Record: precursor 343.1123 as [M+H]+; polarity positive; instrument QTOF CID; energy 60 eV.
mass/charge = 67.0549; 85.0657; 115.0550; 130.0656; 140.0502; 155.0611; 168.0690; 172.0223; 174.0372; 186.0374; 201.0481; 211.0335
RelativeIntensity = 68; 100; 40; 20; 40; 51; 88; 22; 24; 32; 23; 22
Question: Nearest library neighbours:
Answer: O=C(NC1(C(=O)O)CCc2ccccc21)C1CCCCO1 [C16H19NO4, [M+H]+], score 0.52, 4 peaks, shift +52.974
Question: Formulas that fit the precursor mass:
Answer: C18H18N2O3S (+3.5 ppm), C10H23ClN6OS2 (-3.8 ppm), C12H23FN2O4S2 (-9.7 ppm); 87 CHNOPSFCl formulas within 10 ppm
Question: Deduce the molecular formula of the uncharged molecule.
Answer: C18H18N2O3S
Question: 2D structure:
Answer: N#Cc1cc(-c2ccccc2)sc1NC(=O)COCC1CCCO1
